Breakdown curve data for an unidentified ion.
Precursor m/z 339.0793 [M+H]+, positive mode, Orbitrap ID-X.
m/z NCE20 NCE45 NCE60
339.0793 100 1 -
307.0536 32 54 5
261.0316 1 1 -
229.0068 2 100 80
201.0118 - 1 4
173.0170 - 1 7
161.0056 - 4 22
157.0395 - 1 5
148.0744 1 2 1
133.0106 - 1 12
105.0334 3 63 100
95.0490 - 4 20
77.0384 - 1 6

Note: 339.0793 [C18H15N2O3S+] is the top peak at low CE, replaced by 105.0334 [C7H5O+] once the energy is high.
Fragments	307.0536 C17H11N2O2S+, 229.0068 C11H5N2O2S+, 105.0334 C7H5O+
Formula	C18H14N2O3S
Smiles	c1cccc(C(=O)c2sc(NC(=O)OC)nc2-c2ccccc2)c1
